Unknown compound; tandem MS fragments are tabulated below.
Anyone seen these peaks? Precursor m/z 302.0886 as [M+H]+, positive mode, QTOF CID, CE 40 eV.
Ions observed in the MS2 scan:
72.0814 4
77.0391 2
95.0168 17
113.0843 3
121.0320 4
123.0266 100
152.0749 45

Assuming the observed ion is [M+H]+, M is 302.0886 - 1.0073 = 301.0813 Da.
Formula: C13H19NO3S2, +2.3 ppm, RDBE 5 (one of 40 candidates at 10 ppm).
Identify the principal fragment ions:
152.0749 C5H14NO2S+, loss of C8H6OS
123.0266 C7H7S+, loss of C6H13NO3S
121.0320 C4H9O2S+, loss of C9H11NOS
95.0168 C2H7O2S+, loss of C11H13NOS
72.0814 C4H10N+, loss of C9H10O3S2
Q: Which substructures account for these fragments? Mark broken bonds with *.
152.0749 *N(C)C(C)CS(C)(=O)=O
123.0266 *CSc1ccccc1
121.0320 *C(C)CS(C)(=O)=O
95.0168 *CS(C)(=O)=O
This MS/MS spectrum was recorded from CC(CS(C)(=O)=O)N(C)C(=O)CSc1ccccc1, which has the formula C13H19NO3S2.
